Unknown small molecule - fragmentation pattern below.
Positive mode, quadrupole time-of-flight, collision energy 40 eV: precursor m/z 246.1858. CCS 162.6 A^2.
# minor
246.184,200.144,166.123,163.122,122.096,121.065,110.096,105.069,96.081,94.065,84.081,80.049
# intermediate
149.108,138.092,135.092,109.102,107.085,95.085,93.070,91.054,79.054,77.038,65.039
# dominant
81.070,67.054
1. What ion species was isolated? [M+H-NH3]+
2. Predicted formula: C16H26N2O
3. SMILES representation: NC1(C(=O)NC2CC3CCCCC32)CC2(CCC2)C1
